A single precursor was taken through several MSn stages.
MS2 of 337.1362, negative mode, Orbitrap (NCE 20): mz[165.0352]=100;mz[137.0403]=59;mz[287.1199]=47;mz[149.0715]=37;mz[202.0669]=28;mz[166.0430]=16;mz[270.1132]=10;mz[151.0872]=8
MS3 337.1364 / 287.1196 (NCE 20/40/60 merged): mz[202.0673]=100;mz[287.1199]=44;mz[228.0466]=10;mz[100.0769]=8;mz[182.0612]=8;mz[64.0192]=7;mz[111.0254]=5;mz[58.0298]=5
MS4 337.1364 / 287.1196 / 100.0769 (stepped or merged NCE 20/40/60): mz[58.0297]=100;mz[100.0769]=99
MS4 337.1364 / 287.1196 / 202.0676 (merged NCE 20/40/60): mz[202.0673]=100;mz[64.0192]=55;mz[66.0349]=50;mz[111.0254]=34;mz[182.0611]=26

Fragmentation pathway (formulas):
C17H19F2N2O3-, minus CH3FO gives C16H16FN2O2-, minus C11H6FNO gives C5H10NO-
C17H19F2N2O3-, minus CH3FO gives C16H16FN2O2-, minus C4H7NO gives C12H9FNO-
Q: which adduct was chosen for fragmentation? [M-H]-
Chemical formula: C17H20F2N2O3
What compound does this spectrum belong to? (2S)-N-[3-(2,6-difluorophenyl)oxetan-3-yl]-5-oxo-1-(propan-2-yl)pyrrolidine-2-carboxamide
What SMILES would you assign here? CC(C)N1C(=O)CCC1C(=O)NC1(c2c(F)cccc2F)COC1
